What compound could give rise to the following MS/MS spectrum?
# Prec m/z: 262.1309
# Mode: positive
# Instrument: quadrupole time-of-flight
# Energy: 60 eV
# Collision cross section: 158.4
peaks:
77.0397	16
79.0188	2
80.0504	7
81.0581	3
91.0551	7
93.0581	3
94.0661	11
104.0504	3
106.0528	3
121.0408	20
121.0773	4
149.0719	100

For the [M+H]+ case the neutral comes to 262.1309 - 1.0073 = 261.1236 Da.
formula_candidates=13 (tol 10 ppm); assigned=C12H15N5O2; error=+4.0 ppm; rdbe=8
Main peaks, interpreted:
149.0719 C8H9N2O+, loss of C4H7N3O
121.0773 C7H9N2+, loss of C5H7N3O2
121.0408 C6H5N2O+, loss of C6H11N3O
Structural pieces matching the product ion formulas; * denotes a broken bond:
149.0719 *C(=O)c1[nH]nc2c1CCCC2
121.0773 *c1[nH]nc2c1CCCC2
Assigned: N-[1-(1,2,4-oxadiazol-3-yl)ethyl]-4,5,6,7-tetrahydro-2H-indazole-3-carboxamide / C12H15N5O2 / CC(NC(=O)c1[nH]nc2c1CCCC2)c1ncon1
